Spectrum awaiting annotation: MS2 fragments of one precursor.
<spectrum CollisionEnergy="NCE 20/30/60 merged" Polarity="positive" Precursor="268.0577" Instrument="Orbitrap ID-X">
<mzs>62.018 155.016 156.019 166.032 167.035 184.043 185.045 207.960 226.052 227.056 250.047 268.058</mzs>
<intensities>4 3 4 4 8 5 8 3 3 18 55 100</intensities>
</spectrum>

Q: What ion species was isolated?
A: [M+Na]+
Q: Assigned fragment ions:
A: 250.047 C13H9NNaO3+; 227.056 C11H10NNaO3+
Q: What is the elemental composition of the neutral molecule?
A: C13H11NO4
Q: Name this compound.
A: 6-(2-methoxyphenyl)-2-oxo-1,2-dihydropyridine-3-carboxylic acid
Q: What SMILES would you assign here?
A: COc1ccccc1-c1ccc(C(=O)O)c(=O)[nH]1
